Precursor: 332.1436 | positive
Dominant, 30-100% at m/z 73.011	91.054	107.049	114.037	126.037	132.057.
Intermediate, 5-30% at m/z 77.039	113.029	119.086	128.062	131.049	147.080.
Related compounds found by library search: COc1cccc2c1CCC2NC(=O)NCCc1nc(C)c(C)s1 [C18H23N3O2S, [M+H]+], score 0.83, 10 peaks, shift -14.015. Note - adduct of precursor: [M+H]+. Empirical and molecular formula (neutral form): C17H21N3O2S. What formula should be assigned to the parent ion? C17H22N3O2S+. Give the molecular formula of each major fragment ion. 126.037 C6H8NS+, 107.049 C7H7O+, 91.054 C7H7+. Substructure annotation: urea; benzene ring; thiazole. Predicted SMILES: Cc1cnc(CCNC(=O)NC2CCCOc3ccccc32)s1. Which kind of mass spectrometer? Bruker timsTOF Pro 2. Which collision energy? 60 eV. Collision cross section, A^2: 179.9.
